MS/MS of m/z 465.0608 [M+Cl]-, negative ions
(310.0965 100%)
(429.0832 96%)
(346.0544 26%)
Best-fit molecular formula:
C15H22N6O3S3
Elucidated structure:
CCSc1nnc(NC(=O)C2CCN(S(=O)(=O)c3cn(CC)cn3)CC2)s1
Compound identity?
1-[(1-ETHYL-1H-IMIDAZOL-4-YL)SULFONYL]-N-[5-(ETHYLSULFANYL)-1,3,4-THIADIAZOL-2-YL]PIPERIDINE-4-CARBOXAMIDE
Which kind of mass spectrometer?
Orbitrap ID-X
Energy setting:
NCE 30
